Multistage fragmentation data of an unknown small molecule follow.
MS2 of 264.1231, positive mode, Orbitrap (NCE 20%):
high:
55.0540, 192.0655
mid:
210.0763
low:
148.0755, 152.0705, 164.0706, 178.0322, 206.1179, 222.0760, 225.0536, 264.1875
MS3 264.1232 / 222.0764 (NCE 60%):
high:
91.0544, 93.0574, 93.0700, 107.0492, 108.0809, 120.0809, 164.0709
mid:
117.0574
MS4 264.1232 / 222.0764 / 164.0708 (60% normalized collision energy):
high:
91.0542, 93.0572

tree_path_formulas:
C14H18NO4+, minus C3H6 gives C11H12NO4+, minus C2H2O2 gives C9H10NO2+
Q: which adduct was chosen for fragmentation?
[M+H]+
Best-fit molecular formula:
C14H17NO4
Structure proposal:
Cc1ccc(C(=O)O)cc1NC(=O)COCC1CC1
